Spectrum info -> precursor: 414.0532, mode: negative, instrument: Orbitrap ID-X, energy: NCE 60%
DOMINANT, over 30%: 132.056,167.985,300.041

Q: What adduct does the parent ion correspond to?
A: [M+Cl]-
Q: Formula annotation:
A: C19H14ClN5O2
Q: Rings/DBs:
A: 15
Q: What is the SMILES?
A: Cc1[nH]nc2ncc(C(=O)Nc3ccc(Oc4ccncc4)c(Cl)c3)cc12
